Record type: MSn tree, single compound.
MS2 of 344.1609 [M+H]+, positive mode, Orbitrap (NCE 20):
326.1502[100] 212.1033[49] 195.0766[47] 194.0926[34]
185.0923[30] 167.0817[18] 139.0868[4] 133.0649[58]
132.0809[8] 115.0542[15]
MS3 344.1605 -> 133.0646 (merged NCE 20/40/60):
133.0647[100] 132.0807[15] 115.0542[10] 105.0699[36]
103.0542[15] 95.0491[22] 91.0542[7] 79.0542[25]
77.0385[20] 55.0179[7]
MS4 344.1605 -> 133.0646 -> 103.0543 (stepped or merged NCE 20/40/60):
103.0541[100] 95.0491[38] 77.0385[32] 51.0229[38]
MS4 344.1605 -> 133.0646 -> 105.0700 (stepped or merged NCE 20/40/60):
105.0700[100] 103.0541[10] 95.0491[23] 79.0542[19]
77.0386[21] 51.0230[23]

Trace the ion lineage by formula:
C18H22N3O4+ -(C9H13N3O3)-> C9H9O+ -(CH2O)-> C8H7+
C18H22N3O4+ -(C9H13N3O3)-> C9H9O+ -(CO)-> C8H9+
- What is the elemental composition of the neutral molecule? C18H21N3O4
- Tentative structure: C1(=O)NC2(CCCC2)C(=O)N1CC(=O)NC1c2ccccc2CC1O
